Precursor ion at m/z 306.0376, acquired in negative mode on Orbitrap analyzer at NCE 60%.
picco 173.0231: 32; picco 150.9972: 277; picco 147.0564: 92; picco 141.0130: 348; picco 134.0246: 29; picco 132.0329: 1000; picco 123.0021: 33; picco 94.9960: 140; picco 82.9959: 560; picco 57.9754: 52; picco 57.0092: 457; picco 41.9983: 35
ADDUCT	[M-H]-
FORMULA	C13H13N3O2S2
GROUPS	amide, methoxy, aniline nitrogen, benzene ring, thiophene
NAME	1-(4-methoxyphenyl)-3-(thiophene-2-carbonylamino)thiourea
SMILES	COc1ccc(NC(=S)NNC(=O)c2cccs2)cc1
